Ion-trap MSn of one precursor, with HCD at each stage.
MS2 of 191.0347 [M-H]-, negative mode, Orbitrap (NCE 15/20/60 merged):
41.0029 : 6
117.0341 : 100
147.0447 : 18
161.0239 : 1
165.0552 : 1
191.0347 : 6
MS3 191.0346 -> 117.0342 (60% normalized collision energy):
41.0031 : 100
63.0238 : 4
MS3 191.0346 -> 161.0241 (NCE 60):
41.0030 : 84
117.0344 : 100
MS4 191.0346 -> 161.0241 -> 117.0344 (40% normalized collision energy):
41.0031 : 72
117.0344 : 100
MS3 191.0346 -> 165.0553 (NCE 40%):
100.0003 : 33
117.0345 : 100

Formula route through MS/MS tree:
C10H7O4- -(C2H2O3)-> C8H5O-
C10H7O4- -(CH2O)-> C9H5O3- -(CO2)-> C8H5O-
MolecularFormula:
C10H8O4
Structure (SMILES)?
O=C(O)c1oc2ccccc2c1CO
